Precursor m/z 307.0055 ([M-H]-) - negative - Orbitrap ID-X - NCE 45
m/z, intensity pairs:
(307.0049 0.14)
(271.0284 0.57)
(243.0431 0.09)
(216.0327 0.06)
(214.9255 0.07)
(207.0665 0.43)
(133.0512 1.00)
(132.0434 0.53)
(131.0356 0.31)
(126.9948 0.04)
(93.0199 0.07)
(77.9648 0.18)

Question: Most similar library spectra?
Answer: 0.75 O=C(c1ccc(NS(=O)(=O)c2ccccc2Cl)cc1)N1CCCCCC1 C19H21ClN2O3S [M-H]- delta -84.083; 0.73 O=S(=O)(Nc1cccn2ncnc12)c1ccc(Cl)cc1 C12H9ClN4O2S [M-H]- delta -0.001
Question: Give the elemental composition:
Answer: C12H9ClN4O2S
Question: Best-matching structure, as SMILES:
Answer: O=S(=O)(Nc1cccn2ncnc12)c1ccccc1Cl
